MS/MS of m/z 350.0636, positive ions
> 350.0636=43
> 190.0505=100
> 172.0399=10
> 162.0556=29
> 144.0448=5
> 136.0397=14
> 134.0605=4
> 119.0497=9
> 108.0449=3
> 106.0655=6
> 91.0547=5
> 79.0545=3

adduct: [M+H]+
candidate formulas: C15H15N3O3S2 (+2.4 ppm), C12H14ClF2N5OS (-3.6 ppm), C11H13ClFN5O5 (-7.5 ppm), C12H17ClN3O5P (-8.9 ppm); 107 CHNOPSFCl formulas within 10 ppm
formula: C15H15N3O3S2
smiles: CSc1sc(NC(=O)c2cccc3c2OC(C)C(=O)N3)nc1C
instrument: Bruker timsTOF Pro 2
collision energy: 20/40/60 eV combined
ccs: 179.7
